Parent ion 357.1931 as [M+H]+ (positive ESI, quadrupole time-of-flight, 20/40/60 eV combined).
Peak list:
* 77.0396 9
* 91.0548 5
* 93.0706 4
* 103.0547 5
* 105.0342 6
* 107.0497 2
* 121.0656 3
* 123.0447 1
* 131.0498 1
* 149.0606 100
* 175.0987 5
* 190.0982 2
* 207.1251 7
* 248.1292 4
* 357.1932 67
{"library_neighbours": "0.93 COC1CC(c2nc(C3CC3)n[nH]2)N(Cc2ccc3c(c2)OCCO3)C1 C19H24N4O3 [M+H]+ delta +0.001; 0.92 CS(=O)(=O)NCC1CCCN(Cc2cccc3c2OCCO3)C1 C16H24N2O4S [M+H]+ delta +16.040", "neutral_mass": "356.1848", "formula": "C19H24N4O3", "fragments": "207.1251 C10H15N4O+; 149.0606 C9H9O2+; 77.0396 C6H5+", "smiles": "COC1CC(c2nc(C3CC3)n[nH]2)N(Cc2cccc3c2OCCO3)C1"}
